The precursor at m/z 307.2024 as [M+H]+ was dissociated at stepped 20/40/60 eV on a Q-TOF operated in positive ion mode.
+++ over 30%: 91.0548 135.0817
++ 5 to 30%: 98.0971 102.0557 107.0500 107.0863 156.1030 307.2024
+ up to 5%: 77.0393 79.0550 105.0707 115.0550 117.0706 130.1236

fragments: 156.1030 C8H14NO2+; 135.0817 C9H11O+; 130.1236 C7H16NO+; 107.0863 C8H11+; 107.0500 C7H7O+; 98.0971 C6H12N+; 91.0548 C7H7+; 77.0393 C6H5+
formula: C17H26N2O3
rdbe: 6
groups: methoxy, urea, benzene ring
smiles: c1ccc(CNC(=O)N2CCCC(OC)CC2)c(OCC)c1
name: N-[(2-ethoxyphenyl)methyl]-4-methoxyazepane-1-carboxamide
